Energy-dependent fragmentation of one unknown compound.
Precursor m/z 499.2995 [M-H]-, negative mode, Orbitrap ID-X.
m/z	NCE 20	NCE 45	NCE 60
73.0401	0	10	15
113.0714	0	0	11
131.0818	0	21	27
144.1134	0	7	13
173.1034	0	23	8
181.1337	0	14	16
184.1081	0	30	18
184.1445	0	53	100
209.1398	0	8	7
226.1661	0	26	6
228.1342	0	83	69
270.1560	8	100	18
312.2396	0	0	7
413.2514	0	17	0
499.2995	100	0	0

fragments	413.2514 C18H33N6O5-, 270.1560 C11H20N5O3-, 113.0714 C5H9N2O-, 73.0401 C2H5N2O-
formula	C21H40N8O6
class	Organic Polymers / Polypeptides
smiles	CC(O)C(N)C(=O)NC(CCCCN)C(=O)N1CCCC1C(=O)NC(CCCN=C(N)N)C(=O)O
name	Tuftsin
